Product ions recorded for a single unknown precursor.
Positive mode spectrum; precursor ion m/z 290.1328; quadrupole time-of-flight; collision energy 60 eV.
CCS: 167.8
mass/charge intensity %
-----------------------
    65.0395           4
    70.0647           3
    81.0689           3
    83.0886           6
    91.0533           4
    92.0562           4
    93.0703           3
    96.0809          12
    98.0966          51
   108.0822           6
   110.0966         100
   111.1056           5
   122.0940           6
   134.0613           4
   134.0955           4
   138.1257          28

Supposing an [M+H]+ ion, M works out to 290.1328 - 1.0073 = 289.1255 Da.
27 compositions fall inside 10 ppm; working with C15H19N3OS (+2.2 ppm; RDBE 8).
Working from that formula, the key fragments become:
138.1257 C9H16N+, loss of C6H4N2OS
122.0940 C8H12N+, loss of C7H8N2OS
110.0966 C7H12N+, loss of C8H8N2OS
98.0966 C6H12N+, loss of C9H8N2OS
96.0809 C6H10N+, loss of C9H10N2OS
93.0703 C7H9+, loss of C8H11N3OS
91.0533 C7H7+, loss of C8H13N3OS
81.0689 C6H9+, loss of C9H11N3OS
65.0395 C5H5+, loss of C10H15N3OS
Candidate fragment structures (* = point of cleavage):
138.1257 *C1CCC2CC(C)CN2C1
122.0940 *C1CCC2CC(*)CN2C1
ID: CC1CC2CCC(c3nc(-c4ccsc4)no3)CN2C1  FORMULA: C15H19N3OS
